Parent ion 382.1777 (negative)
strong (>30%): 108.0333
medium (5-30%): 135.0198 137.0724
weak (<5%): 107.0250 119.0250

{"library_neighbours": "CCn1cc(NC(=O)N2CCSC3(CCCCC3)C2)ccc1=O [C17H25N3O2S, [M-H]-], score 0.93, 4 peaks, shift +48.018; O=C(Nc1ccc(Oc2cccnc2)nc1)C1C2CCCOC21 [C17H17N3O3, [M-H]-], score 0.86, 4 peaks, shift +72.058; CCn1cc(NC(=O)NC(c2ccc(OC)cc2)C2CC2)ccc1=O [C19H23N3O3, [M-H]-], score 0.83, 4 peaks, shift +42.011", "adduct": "[M-H]-", "neutral_mass": "383.1845", "formula": "C21H25N3O4", "fragments": "137.0724 C7H9N2O-, 135.0198 C6H3N2O2-, 108.0333 C5H4N2O-", "smiles": "CCn1cc(NC(=O)C(=O)NC(CC2CCOC2)c2ccccc2)ccc1=O", "instrument": "Bruker timsTOF Pro 2", "collision_energy": "60 eV", "ccs": "207.0"}
